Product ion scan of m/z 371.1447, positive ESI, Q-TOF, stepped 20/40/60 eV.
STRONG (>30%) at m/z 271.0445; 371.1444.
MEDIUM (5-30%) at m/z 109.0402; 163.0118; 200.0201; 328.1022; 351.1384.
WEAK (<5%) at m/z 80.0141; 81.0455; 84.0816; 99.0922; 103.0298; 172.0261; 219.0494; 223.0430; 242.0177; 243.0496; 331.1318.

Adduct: [M+H]+
Neutral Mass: 370.1365
Formula: C15H17F3N6O2
Rdbe: 9
Groups: amide, methoxy, secondary amine, pyrazole, trifluoromethyl
Smiles: c1(-n2ncc(C(=O)N3CCCNCC3)c2C(F)(F)F)ccc(OC)nn1
